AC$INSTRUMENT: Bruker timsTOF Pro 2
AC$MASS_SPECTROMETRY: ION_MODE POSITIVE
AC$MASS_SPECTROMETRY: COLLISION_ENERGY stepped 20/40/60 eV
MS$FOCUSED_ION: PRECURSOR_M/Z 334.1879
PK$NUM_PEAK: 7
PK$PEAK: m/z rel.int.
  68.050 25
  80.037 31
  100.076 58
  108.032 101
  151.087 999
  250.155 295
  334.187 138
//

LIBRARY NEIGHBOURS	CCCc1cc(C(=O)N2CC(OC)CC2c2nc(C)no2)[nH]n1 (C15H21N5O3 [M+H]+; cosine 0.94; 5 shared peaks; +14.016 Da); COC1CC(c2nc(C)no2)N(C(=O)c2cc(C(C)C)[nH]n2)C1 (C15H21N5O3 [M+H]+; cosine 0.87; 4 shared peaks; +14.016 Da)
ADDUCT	[M+H]+
FORMULA	C16H23N5O3
PRECURSOR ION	C16H24N5O3+
GROUPS	amide; methoxy; pyrrolidine; pyrazole
SMILES	COC1CC(c2nc(C)no2)N(C(=O)c2cc(CC(C)C)n[nH]2)C1
NAME	5-[(2R,4S)-4-methoxy-1-[3-(2-methylpropyl)-1H-pyrazole-5-carbonyl]pyrrolidin-2-yl]-3-methyl-1,2,4-oxadiazole
